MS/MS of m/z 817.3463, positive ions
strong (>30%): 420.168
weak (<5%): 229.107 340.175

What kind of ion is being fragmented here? [2M+Na]+
Exact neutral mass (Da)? 397.1784
Which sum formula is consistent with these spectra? C17H27N5O4S
Which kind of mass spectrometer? Bruker timsTOF Pro 2
Which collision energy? 60 eV
Collision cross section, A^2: 272.0
